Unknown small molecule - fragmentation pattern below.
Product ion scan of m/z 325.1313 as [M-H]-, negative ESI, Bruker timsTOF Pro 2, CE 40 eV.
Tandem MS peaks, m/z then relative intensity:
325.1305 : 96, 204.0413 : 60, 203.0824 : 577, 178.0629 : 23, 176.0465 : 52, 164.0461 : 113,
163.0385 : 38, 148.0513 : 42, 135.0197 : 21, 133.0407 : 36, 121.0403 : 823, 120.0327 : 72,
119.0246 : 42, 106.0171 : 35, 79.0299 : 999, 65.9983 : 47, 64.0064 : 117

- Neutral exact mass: 326.1379
- Molecular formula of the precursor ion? C17H17N4O3-
- Give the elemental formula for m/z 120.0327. C6H4N2O-
- The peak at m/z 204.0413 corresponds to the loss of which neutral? C8H11N
- Deduce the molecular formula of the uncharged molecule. C17H18N4O3
- Functional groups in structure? amide; nitrile; benzene ring; pyrimidine
- Assigned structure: Cc1ccc(NC(=O)Cn2c(=O)c(C#N)c(C)n(C)c2=O)c(C)c1
